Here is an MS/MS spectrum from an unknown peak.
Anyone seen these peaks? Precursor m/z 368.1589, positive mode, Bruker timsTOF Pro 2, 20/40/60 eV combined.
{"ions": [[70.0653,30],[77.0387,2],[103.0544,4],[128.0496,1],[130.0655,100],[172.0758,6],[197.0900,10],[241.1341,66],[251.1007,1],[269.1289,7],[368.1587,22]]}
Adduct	[M+H]+
Formula	C18H20F3N3O2
Smiles	O=C(NCC(F)(F)F)C1CCCN1C(=O)CCn1ccc2ccccc21
